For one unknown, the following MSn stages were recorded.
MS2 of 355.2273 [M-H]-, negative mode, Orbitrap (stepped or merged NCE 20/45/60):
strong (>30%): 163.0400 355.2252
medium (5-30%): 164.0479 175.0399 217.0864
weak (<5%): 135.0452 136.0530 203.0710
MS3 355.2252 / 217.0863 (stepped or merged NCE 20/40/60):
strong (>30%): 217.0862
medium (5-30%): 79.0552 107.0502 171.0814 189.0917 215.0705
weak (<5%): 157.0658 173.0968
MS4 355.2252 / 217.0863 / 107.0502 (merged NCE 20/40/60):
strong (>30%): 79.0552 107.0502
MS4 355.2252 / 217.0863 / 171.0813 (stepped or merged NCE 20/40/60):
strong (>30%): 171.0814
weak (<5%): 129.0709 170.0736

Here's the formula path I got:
C23H31O3-, minus C10H18 gives C13H13O3-, minus C6H6O2 gives C7H7O-
C23H31O3-, minus C10H18 gives C13H13O3-, minus CH2O2 gives C12H11O-
Give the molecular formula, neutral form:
C23H32O3
What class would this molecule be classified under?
Prenol lipids / Sesquiterpenoids
Molecular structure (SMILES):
CC(C)=CCCC(C)=CCCC(C)=CCc1c(O)cc(C)c(C=O)c1O
Title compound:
Ilicicolin B
Organisms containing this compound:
Neonectria coccinea, Nectria selenosporii and 1 more
